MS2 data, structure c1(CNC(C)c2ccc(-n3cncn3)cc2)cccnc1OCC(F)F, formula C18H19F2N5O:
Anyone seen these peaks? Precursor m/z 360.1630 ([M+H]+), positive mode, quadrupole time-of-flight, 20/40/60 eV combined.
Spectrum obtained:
Big peaks (> 30 %): [172.088]
Mid-size peaks (5–30 %): [118.065, 91.055, 145.077, 117.058, 172.057]
Small peaks (≤ 5 %): [189.084, 157.064, 130.062]
Collision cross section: 184.7
